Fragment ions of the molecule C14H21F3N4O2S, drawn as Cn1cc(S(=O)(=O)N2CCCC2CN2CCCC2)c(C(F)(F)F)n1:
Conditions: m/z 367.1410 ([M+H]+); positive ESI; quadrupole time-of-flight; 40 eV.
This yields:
DOMINANT, >30%: 212.995 [C5H4F3N2O2S+]; 296.068 [C10H13F3N3O2S+] | INTERMEDIATE, 5-30%: 84.081 [C5H10N+]; 222.015; 242.021; 367.143 [C14H22F3N4O2S+] | MINOR, <5%: 110.097 [C7H12N+]; 136.113; 146.029; 190.993; 195.004 [C5H5F2N2O2S+]; 212.100; 256.056 [C10H11FN3O2S+]; 276.062 [C10H12F2N3O2S+]
